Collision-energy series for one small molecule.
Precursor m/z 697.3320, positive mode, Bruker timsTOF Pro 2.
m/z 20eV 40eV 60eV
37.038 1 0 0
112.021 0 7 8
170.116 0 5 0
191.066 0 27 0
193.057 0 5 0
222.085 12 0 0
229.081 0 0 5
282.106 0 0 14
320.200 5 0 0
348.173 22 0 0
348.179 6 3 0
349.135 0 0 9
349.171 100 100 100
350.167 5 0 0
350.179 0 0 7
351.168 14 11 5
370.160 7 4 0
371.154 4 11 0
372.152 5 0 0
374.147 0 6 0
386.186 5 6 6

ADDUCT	[2M+H]+
FORMULA	C17H24N4O2S
SMILES	CC(C)c1cccc(S(=O)(=O)N2CCC(c3nncn3C)CC2)c1
